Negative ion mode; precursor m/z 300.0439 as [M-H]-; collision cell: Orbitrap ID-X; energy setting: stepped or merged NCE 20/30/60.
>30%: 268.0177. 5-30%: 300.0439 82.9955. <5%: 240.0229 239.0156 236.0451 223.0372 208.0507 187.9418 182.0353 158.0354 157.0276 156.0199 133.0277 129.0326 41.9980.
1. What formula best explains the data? C14H11N3O3S
2. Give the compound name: nocodazole
3. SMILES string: COC(=O)Nc1nc2ccc(C(=O)c3cccs3)cc2[nH]1
